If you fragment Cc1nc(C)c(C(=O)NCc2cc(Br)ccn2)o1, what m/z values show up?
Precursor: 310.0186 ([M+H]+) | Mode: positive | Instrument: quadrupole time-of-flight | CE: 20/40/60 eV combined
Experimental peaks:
m/e       rel_int
-------------------
310.019   100
169.961   77
96.045    58
212.966   58
292.009   55
124.040   40
68.050    19
98.061    13
142.950   13
91.042    11
90.034    8
187.971   3
Collision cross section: 162.8
